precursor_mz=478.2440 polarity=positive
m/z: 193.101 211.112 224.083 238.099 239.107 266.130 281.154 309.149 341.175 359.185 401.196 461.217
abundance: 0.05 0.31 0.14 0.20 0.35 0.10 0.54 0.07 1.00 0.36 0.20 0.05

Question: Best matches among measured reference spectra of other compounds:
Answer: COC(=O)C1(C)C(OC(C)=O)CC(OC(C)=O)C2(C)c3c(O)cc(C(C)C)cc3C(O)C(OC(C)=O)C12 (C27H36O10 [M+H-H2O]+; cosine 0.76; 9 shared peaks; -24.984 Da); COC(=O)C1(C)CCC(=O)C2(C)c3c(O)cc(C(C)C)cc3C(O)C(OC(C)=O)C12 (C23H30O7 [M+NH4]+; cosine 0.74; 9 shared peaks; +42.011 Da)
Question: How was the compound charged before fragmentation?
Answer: [M+NH4]+
Question: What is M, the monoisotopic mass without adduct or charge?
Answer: 460.2097
Question: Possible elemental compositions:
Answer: C25H32O8 (+1.0 ppm), C11H29F5N10O2S (-3.1 ppm), C20H34Cl2N6O2 (-4.0 ppm), C14H31F2N8O5P (-4.6 ppm), C16H31F3N6O4S (+4.8 ppm); 95 CHNOPSFCl formulas within 5 ppm
Question: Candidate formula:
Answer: C25H32O8
Question: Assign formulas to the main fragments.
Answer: 401.196 C23H29O6+; 359.185 C21H27O5+; 341.175 C21H25O4+; 281.154 C19H21O2+; 266.130 C18H18O2+; 239.107 C16H15O2+; 238.099 C16H14O2+; 211.112 C15H15O+
Question: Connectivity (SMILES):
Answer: c1(O)cc(C(C)C)cc2c1C1(C)C(OC(C)=O)CCC(C)(C(=O)OC)C1C(OC(C)=O)C2=O
Question: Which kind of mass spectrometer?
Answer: Orbitrap ID-X, MSn scans merged into one pseudo-MS2
Question: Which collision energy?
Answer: stepped or merged NCE 15/20/40/60
